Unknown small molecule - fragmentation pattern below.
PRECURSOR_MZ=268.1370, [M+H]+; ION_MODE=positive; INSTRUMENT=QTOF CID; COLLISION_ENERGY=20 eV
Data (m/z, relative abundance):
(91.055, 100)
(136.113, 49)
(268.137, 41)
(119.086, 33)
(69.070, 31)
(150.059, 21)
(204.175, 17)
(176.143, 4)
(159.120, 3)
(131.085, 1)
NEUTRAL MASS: 267.1293
FRAGMENTS: 150.059 C5H12NO2S+; 136.113 C9H14N+; 119.086 C9H11+; 91.055 C7H7+; 69.070 C5H9+
FORMULA: C14H21NO2S
SMILES: O=S(=O)(CCC1CC1)NCCCc1ccccc1
NAME: 2-cyclopropyl-N-(3-phenylpropyl)ethane-1-sulfonamide
